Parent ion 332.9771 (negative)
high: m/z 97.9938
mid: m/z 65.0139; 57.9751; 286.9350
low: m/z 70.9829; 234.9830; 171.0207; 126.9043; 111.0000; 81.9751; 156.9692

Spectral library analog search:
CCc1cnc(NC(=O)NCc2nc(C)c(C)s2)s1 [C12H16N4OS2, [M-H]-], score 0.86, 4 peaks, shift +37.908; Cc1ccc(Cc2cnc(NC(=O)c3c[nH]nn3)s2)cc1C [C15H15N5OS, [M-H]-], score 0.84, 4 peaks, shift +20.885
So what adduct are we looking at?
[M-H]-
Monoisotopic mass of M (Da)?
333.9849
Suggest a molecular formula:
C11H11ClN2O4S2
Deduced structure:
O=S(=O)(Nc1nccs1)c1cc(OC)c(Cl)cc1OC
Instrument:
Orbitrap ID-X
Energy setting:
NCE 60%
